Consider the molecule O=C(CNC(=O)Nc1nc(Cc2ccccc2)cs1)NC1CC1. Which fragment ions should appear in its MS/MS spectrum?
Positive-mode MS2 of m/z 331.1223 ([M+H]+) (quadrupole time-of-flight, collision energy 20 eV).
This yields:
m_z=115.0875, height=77, ion=C5H11N2O+; m_z=138.9965, height=4, ion=C5H3N2OS+; m_z=217.0430, height=100, ion=C11H9N2OS+; m_z=219.0395, height=7; m_z=274.0668, height=3, ion=C13H12N3O2S+.
Collision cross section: 181.9
